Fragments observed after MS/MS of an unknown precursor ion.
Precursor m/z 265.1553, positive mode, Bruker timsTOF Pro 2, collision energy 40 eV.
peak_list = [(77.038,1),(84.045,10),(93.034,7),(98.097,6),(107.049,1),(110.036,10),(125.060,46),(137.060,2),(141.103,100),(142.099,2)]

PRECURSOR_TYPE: [M+H]+. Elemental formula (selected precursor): C14H21N2O3+. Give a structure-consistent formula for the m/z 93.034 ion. C6H5O+. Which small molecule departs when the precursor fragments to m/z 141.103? C7H8O2. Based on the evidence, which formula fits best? C14H20N2O3. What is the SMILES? COc1cccc(OC(C)CNC(=O)NC2CC2)c1.
